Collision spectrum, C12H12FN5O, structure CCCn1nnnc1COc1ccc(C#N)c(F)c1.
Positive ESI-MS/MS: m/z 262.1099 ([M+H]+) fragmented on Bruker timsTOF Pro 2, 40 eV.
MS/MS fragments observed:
- 30-100%: 177.0465, 150.0355 [C8H5FNO+], 148.0310, 138.0357 [C7H5FNO+], 137.0279, 122.0407 [C7H5FN+], 120.0256 [C7H3FN+]
- 5-30%: 136.0437, 118.0290 [C7H4NO+], 109.0330 [C6H4FN+], 102.0349, 100.0194, 95.0302 [C6H4F+], 85.0509 [C2H5N4+]
- 0-5%: 146.0346, 119.0392, 98.0589, 90.0344
